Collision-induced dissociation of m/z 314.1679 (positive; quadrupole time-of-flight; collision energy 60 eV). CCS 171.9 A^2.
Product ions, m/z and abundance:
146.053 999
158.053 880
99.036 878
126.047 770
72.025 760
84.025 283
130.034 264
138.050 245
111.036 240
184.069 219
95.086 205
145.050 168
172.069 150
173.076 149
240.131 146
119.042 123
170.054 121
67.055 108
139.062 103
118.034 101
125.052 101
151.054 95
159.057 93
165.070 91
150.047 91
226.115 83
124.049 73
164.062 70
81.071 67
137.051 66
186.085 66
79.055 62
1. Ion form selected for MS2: [M+H]+
2. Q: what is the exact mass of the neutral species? 313.1602
3. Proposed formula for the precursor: C15H22F2N3O2+
4. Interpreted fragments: 158.053 C6H6F2N3+; 146.053 C5H6F2N3+; 130.034 C5H4F2N2+; 126.047 C5H5FN3+; 111.036 C5H4FN2+
5. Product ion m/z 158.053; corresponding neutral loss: C9H16O2
6. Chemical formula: C15H21F2N3O2
7. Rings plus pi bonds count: 6
8. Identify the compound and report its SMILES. COC(=O)CC1CCC(C)(C)CN1c1cc(C(F)F)ncn1
